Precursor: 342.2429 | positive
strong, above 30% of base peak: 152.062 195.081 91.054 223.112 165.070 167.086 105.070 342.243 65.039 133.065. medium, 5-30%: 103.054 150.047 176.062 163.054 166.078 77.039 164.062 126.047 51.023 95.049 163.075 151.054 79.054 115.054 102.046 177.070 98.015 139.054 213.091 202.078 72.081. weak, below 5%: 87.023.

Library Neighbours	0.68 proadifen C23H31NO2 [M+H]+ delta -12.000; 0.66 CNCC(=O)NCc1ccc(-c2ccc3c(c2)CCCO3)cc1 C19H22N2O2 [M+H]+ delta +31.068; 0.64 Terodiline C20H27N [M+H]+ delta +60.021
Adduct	[M+H]+
Formula	C22H31NO2
Fragments	195.081 C14H11O+; 152.062 C12H8+; 91.054 C7H7+
Diagnostic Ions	91.054 = benzyl/tropylium
Class	Diphenylmethanes
Name	Desfesoterodine
Smiles	CC(C)N(CCC(c1ccccc1)c1cc(CO)ccc1O)C(C)C
Instrument	Orbitrap ID-X, MSn scans merged into one pseudo-MS2
Collision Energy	NCE 20/40/45/60 merged
